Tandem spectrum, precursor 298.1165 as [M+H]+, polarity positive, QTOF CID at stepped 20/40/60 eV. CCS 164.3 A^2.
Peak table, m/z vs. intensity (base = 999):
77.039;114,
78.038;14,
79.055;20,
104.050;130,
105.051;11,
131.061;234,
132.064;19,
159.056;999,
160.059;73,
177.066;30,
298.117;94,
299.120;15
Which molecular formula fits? C14H14F3N3O. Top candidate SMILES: Cc1ccn2cc(C(=O)N(CC(F)(F)F)C3CC3)nc2c1.
